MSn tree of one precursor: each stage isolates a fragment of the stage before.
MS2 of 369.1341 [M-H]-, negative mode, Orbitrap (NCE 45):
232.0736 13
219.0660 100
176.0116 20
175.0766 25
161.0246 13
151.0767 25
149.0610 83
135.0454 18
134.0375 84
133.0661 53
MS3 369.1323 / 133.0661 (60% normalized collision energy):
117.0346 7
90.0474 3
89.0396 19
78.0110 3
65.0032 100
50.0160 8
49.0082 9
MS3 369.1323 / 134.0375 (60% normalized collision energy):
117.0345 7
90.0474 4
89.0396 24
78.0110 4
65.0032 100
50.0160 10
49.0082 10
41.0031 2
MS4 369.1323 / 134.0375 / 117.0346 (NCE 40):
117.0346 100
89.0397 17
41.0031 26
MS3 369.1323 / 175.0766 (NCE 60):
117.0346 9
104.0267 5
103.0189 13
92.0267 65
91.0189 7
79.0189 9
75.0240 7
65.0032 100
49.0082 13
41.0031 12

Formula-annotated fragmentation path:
C21H21O6-, minus C12H12O5 gives C9H9O-
C21H21O6-, minus C13H15O4 gives C8H6O2-, minus HO gives C8H5O-
C21H21O6-, minus C10H10O4 gives C11H11O2-
FORMULA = C21H22O6
CLASS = Phenylpropanoids and polyketides > Flavonoids > Flavans
NAME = 5,7-dihydroxy-2-(4-hydroxy-3-methoxyphenyl)-6-(3-methylbut-2-enyl)-2,3-dihydrochromen-4-one
SMILES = COc1cc(C2CC(=O)c3c(cc(O)c(CC=C(C)C)c3O)O2)ccc1O
